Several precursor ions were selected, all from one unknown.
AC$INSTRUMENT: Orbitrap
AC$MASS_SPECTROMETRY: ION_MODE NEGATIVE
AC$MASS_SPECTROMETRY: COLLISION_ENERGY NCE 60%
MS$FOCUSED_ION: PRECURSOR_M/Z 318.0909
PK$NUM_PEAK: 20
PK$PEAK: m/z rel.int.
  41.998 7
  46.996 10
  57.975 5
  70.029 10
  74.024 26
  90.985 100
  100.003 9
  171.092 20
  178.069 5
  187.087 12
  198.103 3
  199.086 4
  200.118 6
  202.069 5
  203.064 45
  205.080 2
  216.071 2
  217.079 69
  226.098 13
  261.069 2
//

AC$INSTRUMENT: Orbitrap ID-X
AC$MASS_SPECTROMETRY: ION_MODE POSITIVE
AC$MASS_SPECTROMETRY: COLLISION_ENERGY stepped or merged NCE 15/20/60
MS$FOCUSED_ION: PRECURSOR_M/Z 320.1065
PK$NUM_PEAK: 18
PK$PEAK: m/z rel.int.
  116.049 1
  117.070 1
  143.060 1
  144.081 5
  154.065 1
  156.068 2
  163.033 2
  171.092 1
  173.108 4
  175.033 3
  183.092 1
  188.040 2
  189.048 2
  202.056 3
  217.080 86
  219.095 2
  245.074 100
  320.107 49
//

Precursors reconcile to 319.0982 from 318.0909 as [M-H]-; 319.0992 from 320.1065 as [M+H]+.
FORMULA	C15H17N3O3S
FRAGMENTS	from the [M-H]- precursor, 217.079 C12H13N2S-; 203.064 C11H11N2S-; 171.092 C11H11N2-; 74.024 C2H4NO2-; 70.029 C3H4NO-
SMILES	O=C(O)CNC(=O)CSc1nc2c(cc1C#N)CCCCC2
